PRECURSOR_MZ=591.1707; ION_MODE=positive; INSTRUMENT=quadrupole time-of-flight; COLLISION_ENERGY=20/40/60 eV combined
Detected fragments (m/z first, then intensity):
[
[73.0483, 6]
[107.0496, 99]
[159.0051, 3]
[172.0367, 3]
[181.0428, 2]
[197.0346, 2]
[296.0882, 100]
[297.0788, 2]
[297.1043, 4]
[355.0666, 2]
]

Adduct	[2M+H]+
Formula	C15H12F3NO2
Precursor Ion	C30H25F6N2O4+
Fragments	172.0367 C8H5F3N+; 159.0051 C7H2F3O+; 107.0496 C7H7O+
Smiles	CN(Cc1cccc(O)c1)C(=O)c1ccc(F)c(F)c1F
